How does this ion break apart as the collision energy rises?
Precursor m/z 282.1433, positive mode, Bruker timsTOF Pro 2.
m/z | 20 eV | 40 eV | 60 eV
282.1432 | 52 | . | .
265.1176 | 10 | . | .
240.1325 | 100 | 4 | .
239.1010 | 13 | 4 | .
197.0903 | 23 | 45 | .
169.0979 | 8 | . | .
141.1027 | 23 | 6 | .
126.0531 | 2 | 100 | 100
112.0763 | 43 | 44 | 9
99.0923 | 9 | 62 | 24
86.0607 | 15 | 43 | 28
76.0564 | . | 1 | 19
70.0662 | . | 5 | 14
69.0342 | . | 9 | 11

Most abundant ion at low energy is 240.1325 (C9H17F3N3O+); at high energy it is 126.0531 (C4H7F3N+).
1. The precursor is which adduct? [M+H]+
2. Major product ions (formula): 240.1325 C9H17F3N3O+, 239.1010 C9H14F3N2O2+, 197.0903 C7H12F3N2O+, 141.1027 C7H13N2O+, 126.0531 C4H7F3N+, 112.0763 C6H10NO+, 99.0923 C5H11N2+, 86.0607 C4H8NO+
3. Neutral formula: C11H18F3N3O2
4. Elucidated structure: CC1CC(=O)NCCN1CC(=O)N(C)CC(F)(F)F
